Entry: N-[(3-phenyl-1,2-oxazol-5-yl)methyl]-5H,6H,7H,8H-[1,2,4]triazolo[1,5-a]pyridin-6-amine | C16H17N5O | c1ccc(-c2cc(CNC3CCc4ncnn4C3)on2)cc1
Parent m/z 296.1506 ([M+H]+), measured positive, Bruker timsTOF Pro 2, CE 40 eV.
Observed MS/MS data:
m=122.072 h=100 (C6H8N3+); m=130.066 h=46 (C9H8N+); m=158.061 h=42 (C10H8NO+); m=96.056 h=17 (C4H6N3+); m=151.098 h=17 (C7H11N4+); m=104.050 h=15; m=156.081 h=10; m=77.039 h=9 (C6H5+); m=118.065 h=7 (C8H8N+); m=120.056 h=7 (C6H6N3+)
Collision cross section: 170.5
